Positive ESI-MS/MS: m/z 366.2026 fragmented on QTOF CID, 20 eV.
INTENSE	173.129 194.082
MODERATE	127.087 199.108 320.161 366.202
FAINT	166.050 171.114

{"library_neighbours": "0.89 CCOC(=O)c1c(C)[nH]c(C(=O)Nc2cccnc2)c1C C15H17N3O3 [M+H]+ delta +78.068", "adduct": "[M+H]+", "formula": "C18H27N3O5", "precursor_ion": "C18H28N3O5+", "fragments": "199.108 C9H15N2O3+, 194.082 C10H12NO3+, 173.129 C8H17N2O2+", "smiles": "CCOC(=O)c1c(C)[nH]c(C(=O)N2CCCN(C(=O)OCC)CC2)c1C"}
